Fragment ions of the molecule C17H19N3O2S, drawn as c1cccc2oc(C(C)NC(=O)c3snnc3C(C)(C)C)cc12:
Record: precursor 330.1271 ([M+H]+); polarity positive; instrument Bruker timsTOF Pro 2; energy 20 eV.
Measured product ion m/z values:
HIGH [> 30 %]: [186.0702 [C7H12N3OS+],330.1277 [C17H20N3O2S+]]
MID [5–30 %]: [143.0642 [C6H11N2S+],145.0652 [C10H9O+]]
LOW [≤ 5 %]: [188.0660]
CCS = 179.9
